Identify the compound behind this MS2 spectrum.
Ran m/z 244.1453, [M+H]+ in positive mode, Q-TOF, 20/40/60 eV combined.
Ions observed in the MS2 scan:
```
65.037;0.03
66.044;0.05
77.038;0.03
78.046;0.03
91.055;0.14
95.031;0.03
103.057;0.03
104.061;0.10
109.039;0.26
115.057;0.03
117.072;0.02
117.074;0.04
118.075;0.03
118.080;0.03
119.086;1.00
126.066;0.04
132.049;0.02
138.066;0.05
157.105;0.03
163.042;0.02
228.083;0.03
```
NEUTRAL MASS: 243.1372
PRECURSOR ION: C14H18N3O+
FRAGMENTS: 119.086 C9H11+; 109.039 C5H5N2O+; 91.055 C7H7+
DIAGNOSTIC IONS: 91.055 = benzyl/tropylium; 77.038 = phenyl
FORMULA: C14H17N3O
RDBE: 8
GROUPS: amide; benzene ring; pyrazole
SMILES: Cc1ccc(CNC(=O)c2cc(C)n[nH]2)c(C)c1
